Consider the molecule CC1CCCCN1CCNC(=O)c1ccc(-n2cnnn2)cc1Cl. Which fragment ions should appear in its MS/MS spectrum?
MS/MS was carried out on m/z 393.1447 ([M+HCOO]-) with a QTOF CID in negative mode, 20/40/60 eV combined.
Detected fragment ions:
tall, 30-100% | 179.0133, 347.1386
medium, 5-30% | 319.1321
short, 0-5% | 149.9978
CCS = 194.6
